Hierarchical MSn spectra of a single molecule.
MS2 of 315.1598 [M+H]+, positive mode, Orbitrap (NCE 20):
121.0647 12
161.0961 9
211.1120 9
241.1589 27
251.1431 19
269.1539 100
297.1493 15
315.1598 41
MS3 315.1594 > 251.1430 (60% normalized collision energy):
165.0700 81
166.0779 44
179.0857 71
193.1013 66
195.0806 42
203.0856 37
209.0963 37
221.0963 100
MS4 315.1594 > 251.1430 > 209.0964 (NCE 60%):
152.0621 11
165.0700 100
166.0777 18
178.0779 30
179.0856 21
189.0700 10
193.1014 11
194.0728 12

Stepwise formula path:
C19H23O4+ -(CH4O3)-> C18H19O+ -(C3H6)-> C15H13O+
{"formula": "C19H22O4", "class": "Prenol lipids / Diterpenoids", "name": "cis-Dehydrocrotonin", "smiles": "CC1=CC(=O)CC2C1CCC(C)C21COC(c2ccoc2)C1=O"}
